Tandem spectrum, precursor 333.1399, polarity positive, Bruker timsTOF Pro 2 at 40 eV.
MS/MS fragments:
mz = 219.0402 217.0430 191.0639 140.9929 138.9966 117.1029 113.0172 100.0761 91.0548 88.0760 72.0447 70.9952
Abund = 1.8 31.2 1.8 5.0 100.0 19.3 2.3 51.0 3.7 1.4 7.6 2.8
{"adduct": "[M+H]+", "precursor_ion": "C16H21N4O2S+", "diagnostic_ions": "91.0548 = benzyl/tropylium", "formula": "C16H20N4O2S", "groups": "amide, urea, benzene ring, thiazole", "smiles": "c1sc(NC(=O)NCCC(=O)N(C)C)nc1Cc1ccccc1"}
